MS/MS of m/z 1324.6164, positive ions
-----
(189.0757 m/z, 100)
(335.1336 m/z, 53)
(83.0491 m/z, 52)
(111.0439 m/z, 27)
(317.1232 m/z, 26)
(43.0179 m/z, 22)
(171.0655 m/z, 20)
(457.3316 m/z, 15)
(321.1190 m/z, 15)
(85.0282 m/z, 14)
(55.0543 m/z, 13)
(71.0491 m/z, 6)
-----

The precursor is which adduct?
[M+NH4]+
What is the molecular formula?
C61H94O30
Can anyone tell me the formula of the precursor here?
C61H98NO30+
Identify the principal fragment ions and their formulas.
335.1336 C14H23O9+, 317.1232 C14H21O8+, 189.0757 C8H13O5+, 83.0491 C5H7O+, 43.0179 C2H3O+
What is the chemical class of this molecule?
Terpene glycosides
Predicted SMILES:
CC(=O)OC1C(C)OC(OC(=O)C23CCC(C)(C)CC2C2=CCC4C5(C)CC(O)C(OC6OC(C(=O)O)C(O)C(O)C6O)C(C)(C(=O)O)C5CCC4(C)C2(C)CC3)C(OC2OC(C)C(O)C(OC3OC(CO)C(O)C(O)C3O)C2O)C1OC1OCC(O)(CO)C1O
Q: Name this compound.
Herniariasaponin 7
MS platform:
Orbitrap ID-X, MSn scans merged into one pseudo-MS2
Energy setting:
stepped or merged NCE 15/20/40/60
